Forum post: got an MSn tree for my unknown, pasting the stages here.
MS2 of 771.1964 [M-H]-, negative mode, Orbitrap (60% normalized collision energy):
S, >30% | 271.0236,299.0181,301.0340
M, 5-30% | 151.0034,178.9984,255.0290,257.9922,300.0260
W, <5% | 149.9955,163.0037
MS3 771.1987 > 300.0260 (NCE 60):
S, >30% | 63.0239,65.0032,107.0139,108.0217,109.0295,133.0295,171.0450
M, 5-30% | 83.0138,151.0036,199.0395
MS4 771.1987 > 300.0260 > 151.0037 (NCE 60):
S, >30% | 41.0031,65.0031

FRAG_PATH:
C33H39O21- -(C18H31O14)-> C15H8O7-
Top-ranked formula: C33H40O21. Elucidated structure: CC1OC(Oc2c(-c3ccc(O)c(O)c3)oc3cc(OC4OC(CO)C(O)C(O)C4O)cc(O)c3c2=O)C(O)C(O)C1OC1OC(CO)C(O)C(O)C1O.
